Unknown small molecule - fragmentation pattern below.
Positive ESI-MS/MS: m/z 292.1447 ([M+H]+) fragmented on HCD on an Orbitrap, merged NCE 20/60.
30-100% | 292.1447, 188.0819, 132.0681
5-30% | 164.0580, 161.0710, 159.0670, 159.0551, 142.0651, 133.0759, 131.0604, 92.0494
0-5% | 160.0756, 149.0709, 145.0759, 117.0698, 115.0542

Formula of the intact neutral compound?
C18H17N3O
Give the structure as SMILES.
Cn1cnc2cc(C(=O)N3CCc4ccccc4C3)ccc21
